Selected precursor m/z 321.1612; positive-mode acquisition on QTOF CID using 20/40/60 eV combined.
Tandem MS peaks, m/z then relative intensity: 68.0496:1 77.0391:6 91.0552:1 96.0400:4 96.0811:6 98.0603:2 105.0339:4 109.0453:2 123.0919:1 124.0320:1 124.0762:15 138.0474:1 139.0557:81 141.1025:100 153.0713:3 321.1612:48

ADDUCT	[M+H]+
NEUTRAL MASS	320.1536
PRECURSOR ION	C17H22FN2O3+
FRAGMENTS	141.1025 C7H13N2O+, 139.0557 C8H8FO+, 124.0762 C7H10NO+, 96.0811 C6H10N+, 77.0391 C6H5+
DIAGNOSTIC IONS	77.0391 = phenyl
FORMULA	C17H21FN2O3
RDBE	8
GROUPS	amide, lactam, methoxy, benzene ring, piperidine, aryl fluoride
SMILES	COc1ccc(CCC(=O)N2CCCC3C(=O)NCC32)cc1F
NAME	(4aR,7aS)-1-[3-(3-fluoro-4-methoxyphenyl)propanoyl]-octahydro-1H-pyrrolo[3,4-b]pyridin-5-one
